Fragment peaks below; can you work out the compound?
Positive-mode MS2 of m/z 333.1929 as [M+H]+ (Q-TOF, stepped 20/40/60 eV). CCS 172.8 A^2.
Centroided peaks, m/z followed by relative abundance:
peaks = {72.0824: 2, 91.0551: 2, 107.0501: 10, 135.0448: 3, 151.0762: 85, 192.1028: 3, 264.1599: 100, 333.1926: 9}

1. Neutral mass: 332.1848
2. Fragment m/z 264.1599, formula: C15H22NO3+
3. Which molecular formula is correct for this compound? C17H24N4O3
4. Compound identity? 3-(3,4-dimethoxyphenyl)-N-[3-(1H-1,2,4-triazol-1-yl)butan-2-yl]propanamide
5. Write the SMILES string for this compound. COc1ccc(CCC(=O)NC(C)C(C)n2cncn2)cc1OC
